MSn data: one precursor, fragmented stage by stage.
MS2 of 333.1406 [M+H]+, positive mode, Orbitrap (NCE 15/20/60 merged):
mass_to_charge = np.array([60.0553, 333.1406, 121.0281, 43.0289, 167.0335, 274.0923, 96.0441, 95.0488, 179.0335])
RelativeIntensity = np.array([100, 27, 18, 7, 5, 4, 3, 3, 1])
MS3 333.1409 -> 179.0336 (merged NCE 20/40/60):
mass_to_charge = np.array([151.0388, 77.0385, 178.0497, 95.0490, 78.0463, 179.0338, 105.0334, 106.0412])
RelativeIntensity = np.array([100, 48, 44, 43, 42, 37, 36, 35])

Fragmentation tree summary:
C12H21N4O7+ -(C3H14N4O3)-> C9H7O4+
formula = C12H20N4O7
smiles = CC(=O)NC1C(N=C(N)N)C=C(C(=O)O)OC1C(O)C(O)CO
name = Zanamivir
